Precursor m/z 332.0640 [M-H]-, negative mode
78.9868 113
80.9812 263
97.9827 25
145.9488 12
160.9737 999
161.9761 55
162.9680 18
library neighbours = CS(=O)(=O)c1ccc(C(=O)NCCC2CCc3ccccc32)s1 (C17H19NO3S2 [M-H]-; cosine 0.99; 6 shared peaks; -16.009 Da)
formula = C13H19NO5S2
groups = carboxylic acid, amide, sulfone, thiophene
name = 3-[1-(5-methanesulfonylthiophen-2-yl)-N-(2-methylpropyl)formamido]propanoic acid
smiles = CC(C)CN(CCC(=O)O)C(=O)c1ccc(S(C)(=O)=O)s1
instrument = Bruker timsTOF Pro 2
collision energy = 40 eV
ccs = 177.1
